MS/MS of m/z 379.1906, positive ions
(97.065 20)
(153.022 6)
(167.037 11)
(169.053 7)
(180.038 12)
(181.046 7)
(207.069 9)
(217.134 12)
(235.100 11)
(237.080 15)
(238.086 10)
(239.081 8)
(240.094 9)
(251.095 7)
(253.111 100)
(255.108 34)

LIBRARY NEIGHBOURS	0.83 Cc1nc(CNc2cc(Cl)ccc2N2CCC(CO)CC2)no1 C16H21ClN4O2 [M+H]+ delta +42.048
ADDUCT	[M+H]+
NEUTRAL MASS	378.1823
CANDIDATE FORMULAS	C11H25F3N6O5 (-1.4 ppm), C19H27ClN4O2 (+2.8 ppm), C12H29F3N6S2 (-3.7 ppm), C19H24F2N4O2 (-9.0 ppm), C10H28F2N8OS2 (+10.0 ppm); 77 CHNOPSFCl formulas within 10 ppm
FORMULA	C19H27ClN4O2
GROUPS	alcohol, aniline nitrogen, benzene ring, piperidine, aryl chloride
SMILES	CC(C)(C)c1nc(CNc2cc(Cl)ccc2N2CCC(CO)CC2)no1
INSTRUMENT	Bruker timsTOF Pro 2
COLLISION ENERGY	40 eV
CCS	193.5
